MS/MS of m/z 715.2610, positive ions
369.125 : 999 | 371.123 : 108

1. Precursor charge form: [2M+Na]+
2. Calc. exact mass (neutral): 346.1351
3. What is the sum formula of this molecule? C18H22N2O3S
4. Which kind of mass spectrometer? Bruker timsTOF Pro 2
5. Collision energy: 60 eV
6. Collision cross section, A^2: 251.7
